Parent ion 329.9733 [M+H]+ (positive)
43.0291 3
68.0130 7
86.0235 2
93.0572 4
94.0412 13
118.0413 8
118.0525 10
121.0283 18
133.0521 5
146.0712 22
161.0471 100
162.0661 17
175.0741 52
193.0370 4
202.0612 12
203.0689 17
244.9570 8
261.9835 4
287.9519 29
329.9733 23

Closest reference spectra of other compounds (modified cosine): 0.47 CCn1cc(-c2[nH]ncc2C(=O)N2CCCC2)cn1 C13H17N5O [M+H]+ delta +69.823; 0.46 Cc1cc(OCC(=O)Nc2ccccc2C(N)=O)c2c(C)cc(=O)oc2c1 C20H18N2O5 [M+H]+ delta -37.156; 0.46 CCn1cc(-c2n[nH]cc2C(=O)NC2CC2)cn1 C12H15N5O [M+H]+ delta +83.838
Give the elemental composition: C10H8IN3O2
Give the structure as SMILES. n1c(Oc2ccc(I)cc2)cc(=O)[nH]c1N
Compound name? 2-amino-6-(4-iodophenoxy)-4-pyrimidinol
Which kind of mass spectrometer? Orbitrap ID-X
Energy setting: NCE 45
